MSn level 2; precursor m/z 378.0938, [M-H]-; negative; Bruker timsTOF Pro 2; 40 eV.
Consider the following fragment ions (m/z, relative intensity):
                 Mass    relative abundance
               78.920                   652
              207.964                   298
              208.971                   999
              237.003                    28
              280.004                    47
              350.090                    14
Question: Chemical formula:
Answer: C16H22BrN5O
Question: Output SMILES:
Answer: CCC(C)(C)NC(=O)C(C)n1cc(-c2cncc(Br)c2C)nn1
Question: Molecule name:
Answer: 2-[4-(5-bromo-4-methylpyridin-3-yl)-1H-1,2,3-triazol-1-yl]-N-(2-methylbutan-2-yl)propanamide
